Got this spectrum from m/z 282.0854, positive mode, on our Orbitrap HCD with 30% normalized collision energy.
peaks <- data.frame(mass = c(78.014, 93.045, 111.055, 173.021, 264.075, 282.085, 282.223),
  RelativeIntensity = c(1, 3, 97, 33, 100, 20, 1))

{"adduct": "[M+H]+", "formula": "C13H10F3N3O", "smiles": "Nc1ccc(NC(=O)c2ccc(C(F)(F)F)cc2)nc1", "name": "TFAP"}
